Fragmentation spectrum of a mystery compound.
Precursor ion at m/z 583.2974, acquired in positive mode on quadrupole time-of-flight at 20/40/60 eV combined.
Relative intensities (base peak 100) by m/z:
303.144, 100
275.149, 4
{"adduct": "[2M+Na]+", "formula": "C13H20N4O3", "smiles": "CN(C(=O)CN1CCCCC(O)C1=O)c1ccn(C)n1"}
